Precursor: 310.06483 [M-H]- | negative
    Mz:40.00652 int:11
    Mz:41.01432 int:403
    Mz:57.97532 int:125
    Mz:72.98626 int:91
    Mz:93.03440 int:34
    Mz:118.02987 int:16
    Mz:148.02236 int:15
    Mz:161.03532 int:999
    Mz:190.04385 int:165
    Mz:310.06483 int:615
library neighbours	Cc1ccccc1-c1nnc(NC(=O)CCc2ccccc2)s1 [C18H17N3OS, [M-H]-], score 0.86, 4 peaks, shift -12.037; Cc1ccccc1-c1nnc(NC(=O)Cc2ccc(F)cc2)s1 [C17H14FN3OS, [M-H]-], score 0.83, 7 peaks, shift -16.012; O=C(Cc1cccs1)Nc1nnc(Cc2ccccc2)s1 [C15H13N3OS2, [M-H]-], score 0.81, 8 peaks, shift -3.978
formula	C16H13N3O2S
smiles	O=C(Nc1nnc(Cc2ccccc2)s1)c1ccccc1O
instrument	Orbitrap ID-X, MSn scans merged into one pseudo-MS2
collision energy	merged NCE 20/40/45/60
